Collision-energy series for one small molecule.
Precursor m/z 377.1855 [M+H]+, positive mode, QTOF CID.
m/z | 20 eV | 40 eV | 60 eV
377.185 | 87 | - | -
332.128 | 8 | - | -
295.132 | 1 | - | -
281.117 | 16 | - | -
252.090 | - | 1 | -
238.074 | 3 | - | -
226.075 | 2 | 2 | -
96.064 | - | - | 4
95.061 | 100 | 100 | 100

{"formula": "C18H25ClN6O", "smiles": "CN(C)C(=O)c1cnc(N2CCCN(Cc3cnn(C)c3)CC2)c(Cl)c1"}
